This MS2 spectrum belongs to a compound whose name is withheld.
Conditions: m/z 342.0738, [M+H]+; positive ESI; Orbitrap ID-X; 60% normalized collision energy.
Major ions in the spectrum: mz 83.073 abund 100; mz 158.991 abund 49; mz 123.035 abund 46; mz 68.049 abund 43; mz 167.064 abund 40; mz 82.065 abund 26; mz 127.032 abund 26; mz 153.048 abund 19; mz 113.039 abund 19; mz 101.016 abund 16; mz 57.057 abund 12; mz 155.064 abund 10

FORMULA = C14H16FN3O2S2
RDBE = 8
SMILES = Cc1nnc(C2CCCN(S(=O)(=O)c3ccc(F)cc3)C2)s1
